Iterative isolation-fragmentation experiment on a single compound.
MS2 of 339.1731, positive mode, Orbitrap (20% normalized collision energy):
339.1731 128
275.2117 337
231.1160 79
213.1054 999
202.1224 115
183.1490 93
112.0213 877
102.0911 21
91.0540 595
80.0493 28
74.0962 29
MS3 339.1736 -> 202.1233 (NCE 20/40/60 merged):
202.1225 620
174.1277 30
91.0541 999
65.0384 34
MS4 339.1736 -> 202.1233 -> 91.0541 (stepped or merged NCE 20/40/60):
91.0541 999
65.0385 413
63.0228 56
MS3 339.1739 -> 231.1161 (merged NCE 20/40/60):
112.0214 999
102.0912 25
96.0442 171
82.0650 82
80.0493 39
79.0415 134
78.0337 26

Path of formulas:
C17H27N2O3S+ -(C7H8O)-> C10H19N2O2S+
{"adduct": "[M+H]+", "formula": "C17H26N2O3S", "smiles": "CCN(CC)C(=O)C1CCN(S(=O)(=O)Cc2ccccc2)CC1"}
